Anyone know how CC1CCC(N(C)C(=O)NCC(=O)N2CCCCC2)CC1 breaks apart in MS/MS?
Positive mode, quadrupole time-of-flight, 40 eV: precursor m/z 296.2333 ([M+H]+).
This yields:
strong (>30%): 97.101 [C7H13+] 169.098 [C8H13N2O2+]
medium (5-30%): 84.081 [C5H10N+] 86.097 [C5H12N+] 101.035 [C3H5N2O2+] 112.076 [C6H10NO+] 128.143 [C8H18N+] 154.123 [C9H16NO+]
weak (<5%): 69.070 [C5H9+] 113.034 [C4H5N2O2+] 126.092 [C7H12NO+]
